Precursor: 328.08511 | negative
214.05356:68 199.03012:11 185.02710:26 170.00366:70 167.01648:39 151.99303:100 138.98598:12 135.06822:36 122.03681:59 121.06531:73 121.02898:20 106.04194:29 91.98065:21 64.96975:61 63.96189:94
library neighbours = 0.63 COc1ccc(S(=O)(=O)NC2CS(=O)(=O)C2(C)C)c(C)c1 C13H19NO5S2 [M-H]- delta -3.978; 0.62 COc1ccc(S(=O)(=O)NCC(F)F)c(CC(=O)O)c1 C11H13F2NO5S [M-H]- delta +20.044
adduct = [M-H]-
neutral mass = 329.0933
candidate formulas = C11H16F4N3O2P (+2.3 ppm), C10H13ClFN9O (+2.5 ppm), C14H19NO6S (-2.8 ppm), C10H15F4N5OS (-2.9 ppm), C9H13FN9O2P (+3.0 ppm); 30 CHNOPSFCl formulas within 5 ppm
formula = C14H19NO6S
rdbe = 6
groups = carboxylic acid; methoxy; sulfonamide; benzene ring
smiles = COc1ccc(S(=O)(=O)N(C)C2CCOC2)c(CC(=O)O)c1
instrument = Orbitrap ID-X
collision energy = NCE 60
